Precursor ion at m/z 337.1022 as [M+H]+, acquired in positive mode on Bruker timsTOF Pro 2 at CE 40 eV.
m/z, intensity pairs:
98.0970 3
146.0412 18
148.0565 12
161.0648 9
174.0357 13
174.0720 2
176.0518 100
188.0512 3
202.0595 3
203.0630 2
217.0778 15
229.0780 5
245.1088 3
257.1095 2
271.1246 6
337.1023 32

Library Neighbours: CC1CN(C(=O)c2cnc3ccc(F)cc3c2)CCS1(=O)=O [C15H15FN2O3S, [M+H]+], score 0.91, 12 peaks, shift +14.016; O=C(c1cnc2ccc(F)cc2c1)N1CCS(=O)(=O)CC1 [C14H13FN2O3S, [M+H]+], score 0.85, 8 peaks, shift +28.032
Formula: C16H17FN2O3S
Fragments: 271.1246 C16H16FN2O+; 229.0780 C13H10FN2O+; 217.0778 C12H10FN2O+; 188.0512 C11H7FNO+; 174.0357 C10H5FNO+; 148.0565 C9H7FN+; 146.0412 C9H5FN+; 98.0970 C6H12N+
Name: 4-(6-fluoroquinoline-3-carbonyl)-2,2-dimethyl-1lambda6-thiomorpholine-1,1-dione
Smiles: CC1(C)CN(C(=O)c2cnc3ccc(F)cc3c2)CCS1(=O)=O
